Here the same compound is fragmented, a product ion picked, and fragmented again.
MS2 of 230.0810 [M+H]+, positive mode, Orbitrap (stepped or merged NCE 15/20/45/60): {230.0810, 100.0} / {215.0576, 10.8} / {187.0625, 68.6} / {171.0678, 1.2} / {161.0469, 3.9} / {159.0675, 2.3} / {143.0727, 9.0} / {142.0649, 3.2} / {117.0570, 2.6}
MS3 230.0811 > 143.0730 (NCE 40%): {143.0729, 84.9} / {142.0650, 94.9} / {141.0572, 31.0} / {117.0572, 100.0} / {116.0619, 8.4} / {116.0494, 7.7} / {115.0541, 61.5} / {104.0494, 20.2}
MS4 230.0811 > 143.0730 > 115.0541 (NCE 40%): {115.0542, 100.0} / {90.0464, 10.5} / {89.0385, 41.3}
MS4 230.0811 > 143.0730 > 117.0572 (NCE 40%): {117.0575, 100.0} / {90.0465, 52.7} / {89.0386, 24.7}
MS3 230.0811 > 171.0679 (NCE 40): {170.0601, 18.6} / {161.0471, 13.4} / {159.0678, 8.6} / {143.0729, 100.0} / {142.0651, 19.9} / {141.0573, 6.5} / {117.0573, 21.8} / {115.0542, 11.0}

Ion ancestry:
C13H12NO3+ -(C3H3O3)-> C10H9N+ -(CH2N)-> C9H7+
C13H12NO3+ -(C3H3O3)-> C10H9N+ -(C2H2)-> C8H7N+
C13H12NO3+ -(C2H3O2)-> C11H9NO+
Q: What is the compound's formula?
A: C13H11NO3
Q: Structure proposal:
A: COc1ccc(-c2cncc(C(=O)O)c2)cc1
